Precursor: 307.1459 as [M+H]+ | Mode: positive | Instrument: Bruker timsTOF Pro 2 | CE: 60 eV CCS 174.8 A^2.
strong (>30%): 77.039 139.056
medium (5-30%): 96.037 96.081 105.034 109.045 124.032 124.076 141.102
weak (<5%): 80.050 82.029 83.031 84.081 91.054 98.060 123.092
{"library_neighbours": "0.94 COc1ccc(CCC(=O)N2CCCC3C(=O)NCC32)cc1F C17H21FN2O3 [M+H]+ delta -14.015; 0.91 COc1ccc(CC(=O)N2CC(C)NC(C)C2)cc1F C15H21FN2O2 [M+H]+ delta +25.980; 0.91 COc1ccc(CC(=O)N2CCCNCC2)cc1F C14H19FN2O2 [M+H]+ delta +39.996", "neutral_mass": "306.1380", "candidate_formulas": "C16H19FN2O3 (+2.1 ppm), C13H23ClF4O (+4.1 ppm), C10H21F3N2O5 (-5.3 ppm), C14H16F2N6 (-6.0 ppm), C11H22N4O4S (+8.0 ppm); 32 CHNOPSFCl formulas within 10 ppm", "formula": "C16H19FN2O3", "diagnostic_ions": "109.045 = fluorobenzyl, 91.054 = benzyl/tropylium, 77.039 = phenyl", "smiles": "COc1ccc(CC(=O)N2CCCC3C(=O)NCC32)cc1F", "name": "(4aR,7aS)-1-[2-(3-fluoro-4-methoxyphenyl)acetyl]-octahydro-1H-pyrrolo[3,4-b]pyridin-5-one"}
